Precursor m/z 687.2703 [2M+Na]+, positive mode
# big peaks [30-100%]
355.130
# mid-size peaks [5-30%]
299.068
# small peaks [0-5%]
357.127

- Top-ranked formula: C17H21ClN4O
- Instrument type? Bruker timsTOF Pro 2
- CE: 40 eV
- Collision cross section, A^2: 280.2
